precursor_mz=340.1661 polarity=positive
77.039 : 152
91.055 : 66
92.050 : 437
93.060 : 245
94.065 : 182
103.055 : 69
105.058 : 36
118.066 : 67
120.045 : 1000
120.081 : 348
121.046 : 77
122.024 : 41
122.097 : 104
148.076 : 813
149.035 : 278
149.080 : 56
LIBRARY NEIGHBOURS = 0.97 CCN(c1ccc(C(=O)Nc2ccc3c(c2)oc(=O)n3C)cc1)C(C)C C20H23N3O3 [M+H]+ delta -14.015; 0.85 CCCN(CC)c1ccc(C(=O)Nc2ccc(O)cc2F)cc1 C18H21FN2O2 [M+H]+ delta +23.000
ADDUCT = [M+H]+
NEUTRAL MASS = 339.1583
CANDIDATE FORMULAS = C19H21N3O3 (+1.6 ppm), C11H25N5O5S (+3.5 ppm), C14H27F2N3S2 (-7.7 ppm); 44 CHNOPSFCl formulas within 10 ppm
FORMULA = C19H21N3O3
SMILES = CCN(c1ccc(C(=O)Nc2ccc3oc(=O)[nH]c3c2)cc1)C(C)C
INSTRUMENT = Bruker timsTOF Pro 2
COLLISION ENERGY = 60 eV
CCS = 194.3
